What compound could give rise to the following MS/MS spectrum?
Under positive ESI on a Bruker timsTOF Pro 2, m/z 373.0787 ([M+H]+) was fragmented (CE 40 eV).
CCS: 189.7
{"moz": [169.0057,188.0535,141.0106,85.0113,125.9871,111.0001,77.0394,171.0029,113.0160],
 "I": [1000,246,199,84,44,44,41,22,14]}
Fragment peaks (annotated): 188.0535 C11H10NS+; 169.0057 C8H6ClO2+; 141.0106 C7H6ClO+; 125.9871 C6H3ClO+; 111.0001 C6H4Cl+; 77.0394 C6H5+
Suggest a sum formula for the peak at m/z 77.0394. C6H5+
Neutral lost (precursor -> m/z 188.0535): C8H8ClNO2
Which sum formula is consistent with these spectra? C19H17ClN2O2S
Predicted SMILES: COc1cc(C(=O)NCCc2csc(-c3ccccc3)n2)ccc1Cl
Identify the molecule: 4-chloro-3-methoxy-N-[2-(2-phenyl-1,3-thiazol-4-yl)ethyl]benzamide
